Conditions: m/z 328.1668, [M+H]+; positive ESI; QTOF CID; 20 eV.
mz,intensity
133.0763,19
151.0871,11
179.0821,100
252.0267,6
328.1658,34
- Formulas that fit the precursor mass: C11H21N9OS (+1.7 ppm), C18H21N3O3 (+3.8 ppm), C10H25N5O5S (+5.8 ppm); 35 CHNOPSFCl formulas within 10 ppm
- What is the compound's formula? C18H21N3O3
- Proposed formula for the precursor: C18H22N3O3+
- Which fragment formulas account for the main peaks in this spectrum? 179.0821 C9H11N2O2+, 151.0871 C8H11N2O+, 133.0763 C8H9N2+
- Putative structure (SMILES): COc1ccc2c(c1)CCN2C(=O)c1cn(C)nc1C1CCOC1
